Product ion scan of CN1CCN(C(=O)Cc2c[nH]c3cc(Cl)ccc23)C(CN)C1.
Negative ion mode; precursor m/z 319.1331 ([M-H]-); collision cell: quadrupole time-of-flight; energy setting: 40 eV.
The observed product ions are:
164.0274 100 C9H7ClN-
319.1330 46 C16H20ClN4O-
162.0111 16 C9H5ClN-
142.0412 12
177.0223 6 C9H6ClN2-
128.0507 6 C9H6N-
150.0102 4 C8H5ClN-
163.0188 3
CCS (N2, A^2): 185.3
